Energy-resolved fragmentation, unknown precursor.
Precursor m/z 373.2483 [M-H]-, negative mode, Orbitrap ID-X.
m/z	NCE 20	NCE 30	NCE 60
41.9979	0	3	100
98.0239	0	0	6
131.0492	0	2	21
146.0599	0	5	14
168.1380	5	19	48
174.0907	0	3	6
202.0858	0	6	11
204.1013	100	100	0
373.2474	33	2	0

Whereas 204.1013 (C12H14NO2-) is the most intense fragment under gentle conditions, 41.9979 (CNO-) prevails under harsh ones.
Question: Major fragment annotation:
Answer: 204.1013 C12H14NO2-, 202.0858 C12H12NO2-, 168.1380 C10H18NO-, 146.0599 C9H8NO-, 131.0492 C9H7O-, 41.9979 CNO-
Question: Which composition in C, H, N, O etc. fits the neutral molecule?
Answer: C22H34N2O3
Question: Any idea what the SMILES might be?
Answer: CC(CO)NC(=O)C(Cc1ccccc1)NC(=O)C1CCC(C(C)C)CC1
